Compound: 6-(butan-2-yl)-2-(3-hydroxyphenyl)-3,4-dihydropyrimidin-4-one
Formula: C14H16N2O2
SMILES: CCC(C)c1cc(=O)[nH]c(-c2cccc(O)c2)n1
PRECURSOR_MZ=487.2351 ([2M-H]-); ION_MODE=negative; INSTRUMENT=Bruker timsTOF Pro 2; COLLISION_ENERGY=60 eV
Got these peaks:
243.114  100 "C14H15N2O2-"; 213.067  18 "C12H9N2O2-"; 118.029  11 "C7H4NO-"
